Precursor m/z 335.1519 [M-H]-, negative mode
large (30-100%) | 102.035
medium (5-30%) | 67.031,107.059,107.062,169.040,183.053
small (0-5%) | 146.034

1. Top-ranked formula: C19H20N4O2
2. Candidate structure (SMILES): N#Cc1cccc(C2(NC(=O)c3cnn(C4CC4)c3)CCOCC2)c1
3. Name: N-[4-(3-cyanophenyl)oxan-4-yl]-1-cyclopropyl-1H-pyrazole-4-carboxamide
4. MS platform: Bruker timsTOF Pro 2
5. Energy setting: 60 eV
6. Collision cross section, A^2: 188.1
